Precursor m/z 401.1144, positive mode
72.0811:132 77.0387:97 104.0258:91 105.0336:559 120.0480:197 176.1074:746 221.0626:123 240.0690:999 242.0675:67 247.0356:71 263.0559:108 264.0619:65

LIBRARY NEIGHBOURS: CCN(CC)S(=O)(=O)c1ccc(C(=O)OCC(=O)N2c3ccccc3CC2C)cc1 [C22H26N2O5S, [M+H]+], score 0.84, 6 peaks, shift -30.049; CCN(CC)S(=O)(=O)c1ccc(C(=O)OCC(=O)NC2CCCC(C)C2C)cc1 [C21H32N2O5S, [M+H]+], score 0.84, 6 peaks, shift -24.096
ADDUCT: [M+H]+
CANDIDATE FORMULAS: C18H19F3N2O3S (+0.7 ppm), C15H26ClO8P (+4.4 ppm), C14H19F3N2O8 (-5.6 ppm); 198 CHNOPSFCl formulas within 10 ppm
FORMULA: C18H19F3N2O3S
RDBE: 9
SMILES: CCN(CC)S(=O)(=O)c1ccc(C(=O)Nc2cccc(C(F)(F)F)c2)cc1
INSTRUMENT: Bruker timsTOF Pro 2
COLLISION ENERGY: 40 eV
CCS: 190.3
